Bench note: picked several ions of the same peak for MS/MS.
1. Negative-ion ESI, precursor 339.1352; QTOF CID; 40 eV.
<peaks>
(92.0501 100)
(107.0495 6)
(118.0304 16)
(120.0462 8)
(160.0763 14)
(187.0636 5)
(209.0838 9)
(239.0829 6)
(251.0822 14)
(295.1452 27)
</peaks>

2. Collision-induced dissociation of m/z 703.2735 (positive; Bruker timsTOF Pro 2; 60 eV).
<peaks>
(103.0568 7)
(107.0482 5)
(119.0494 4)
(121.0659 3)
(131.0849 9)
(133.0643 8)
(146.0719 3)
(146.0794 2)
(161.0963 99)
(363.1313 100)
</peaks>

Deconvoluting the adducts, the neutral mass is 340.1425 from 339.1352 as [M-H]-, 340.1421 from 703.2735 as [2M+Na]+.
Question: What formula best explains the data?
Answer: C19H20N2O4
Question: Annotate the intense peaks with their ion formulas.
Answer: from the [M-H]- precursor, 295.1452 C18H19N2O2-; 251.0822 C15H11N2O2-; 160.0763 C10H10NO-; 118.0304 C7H4NO-; 92.0501 C6H6N-
Question: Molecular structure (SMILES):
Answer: c1cc(C(=O)NC(c2ccc(OC)cc2)C2CC2)nc(C)c1C(=O)O
